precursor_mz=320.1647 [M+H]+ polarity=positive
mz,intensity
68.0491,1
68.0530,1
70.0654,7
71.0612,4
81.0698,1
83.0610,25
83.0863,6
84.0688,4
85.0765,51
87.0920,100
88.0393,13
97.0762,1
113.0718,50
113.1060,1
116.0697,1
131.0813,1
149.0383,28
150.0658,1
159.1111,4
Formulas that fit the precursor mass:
C21H21NO2 (+0.6 ppm), C15H27Cl2N3 (-2.4 ppm), C13H25N3O4S (+2.7 ppm), C11H22FN7OS (-5.1 ppm); 31 CHNOPSFCl formulas within 10 ppm
Neutral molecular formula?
C13H25N3O4S
What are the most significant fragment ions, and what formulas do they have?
113.0718 C5H9N2O+; 87.0920 C4H11N2+; 85.0765 C4H9N2+
RDBE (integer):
3
Output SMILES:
CCOC(=O)N1CCN(S(=O)(=O)NC2CCCCC2)CC1
Which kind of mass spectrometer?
Bruker timsTOF Pro 2
Which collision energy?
60 eV
CCS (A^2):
173.3
